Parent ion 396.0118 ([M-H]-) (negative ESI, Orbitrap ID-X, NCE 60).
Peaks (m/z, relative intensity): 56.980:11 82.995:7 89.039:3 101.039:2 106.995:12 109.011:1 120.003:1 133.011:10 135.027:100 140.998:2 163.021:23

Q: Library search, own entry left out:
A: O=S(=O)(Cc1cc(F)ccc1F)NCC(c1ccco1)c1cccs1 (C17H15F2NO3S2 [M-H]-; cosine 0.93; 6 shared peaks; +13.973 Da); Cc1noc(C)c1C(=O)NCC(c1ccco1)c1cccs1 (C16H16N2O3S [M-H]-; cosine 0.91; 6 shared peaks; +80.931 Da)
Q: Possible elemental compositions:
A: C14H7F3N5O4P (+0.8 ppm), C13H18Cl2N3O3PS (+1.8 ppm), C9H8ClF3N9O2P (+2.9 ppm), C17H16ClNO4S2 (-4.7 ppm), C16H2F3N7O3 (+4.9 ppm); 109 CHNOPSFCl formulas within 5 ppm
Q: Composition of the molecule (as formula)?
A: C17H16ClNO4S2
Q: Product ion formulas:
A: 163.021 C9H7OS-; 135.027 C8H7S-; 133.011 C8H5S-; 106.995 C6H3S-; 82.995 C4H3S-
Q: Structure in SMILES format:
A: COc1ccc(S(=O)(=O)NCC(c2ccco2)c2cccs2)cc1Cl
Q: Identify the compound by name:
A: 3-chloro-N-[2-(furan-2-yl)-2-(thiophen-2-yl)ethyl]-4-methoxybenzene-1-sulfonamide
